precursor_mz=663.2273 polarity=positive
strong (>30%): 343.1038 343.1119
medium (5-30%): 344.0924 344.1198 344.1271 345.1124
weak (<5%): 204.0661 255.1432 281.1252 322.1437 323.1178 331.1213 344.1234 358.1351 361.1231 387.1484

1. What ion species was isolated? [2M+Na]+
2. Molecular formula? C16H20N2O3S
3. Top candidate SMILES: c1(C(=O)NCc2ccc(O)c(OC)c2)cnc(C(C)(C)C)s1
4. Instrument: Bruker timsTOF Pro 2
5. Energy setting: 40 eV
6. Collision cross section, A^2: 254.2
